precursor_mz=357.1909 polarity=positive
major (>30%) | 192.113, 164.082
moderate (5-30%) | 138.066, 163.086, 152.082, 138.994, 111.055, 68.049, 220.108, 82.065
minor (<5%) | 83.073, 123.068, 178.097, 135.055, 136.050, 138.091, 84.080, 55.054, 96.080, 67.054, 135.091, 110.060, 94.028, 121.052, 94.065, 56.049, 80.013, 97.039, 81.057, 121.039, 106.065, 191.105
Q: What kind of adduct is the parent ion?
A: [M+H]+
Q: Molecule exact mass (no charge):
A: 356.1848
Q: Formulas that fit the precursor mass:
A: C18H28O7 (+0.3 ppm), C14H25ClN8O (-1.0 ppm), C19H27ClF2N2 (+1.5 ppm), C19H24N4O3 (-3.4 ppm); 27 CHNOPSFCl formulas within 5 ppm
Q: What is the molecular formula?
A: C19H24N4O3
Q: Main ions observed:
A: 192.113 C10H14N3O+; 164.082 C8H10N3O+; 163.086 C9H11N2O+; 152.082 C7H10N3O+; 138.066 C6H8N3O+
Q: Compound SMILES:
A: COc1ccc(C)cc1NC(=O)C1CCCN(c2ccc(=O)n(C)n2)C1
Q: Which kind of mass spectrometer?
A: Orbitrap ID-X
Q: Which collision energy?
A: NCE 60
